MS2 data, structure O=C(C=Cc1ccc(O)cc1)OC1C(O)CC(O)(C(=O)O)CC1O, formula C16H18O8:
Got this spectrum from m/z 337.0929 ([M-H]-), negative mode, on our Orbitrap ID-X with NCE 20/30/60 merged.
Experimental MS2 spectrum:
# Intense (> 30 %)
93.0343 [C6H5O-], 173.0452 [C7H9O5-]
# Moderate (5–30 %)
67.0186 [C4H3O-], 119.0500 [C8H7O-], 163.0399 [C9H7O3-], 337.0907 [C16H17O8-]
# Faint (≤ 5 %)
137.0242 [C7H5O3-], 155.0348 [C7H7O4-]
